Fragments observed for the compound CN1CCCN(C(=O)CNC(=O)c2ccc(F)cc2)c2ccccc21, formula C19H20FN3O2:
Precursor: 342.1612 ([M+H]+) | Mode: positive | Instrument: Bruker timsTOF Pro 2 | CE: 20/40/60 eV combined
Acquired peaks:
> 30 %: 123.0247	163.1236
5–30 %: 95.0296	119.0609	120.0680	135.0920	148.0999	180.0457	342.1616
≤ 5 %: 152.0511
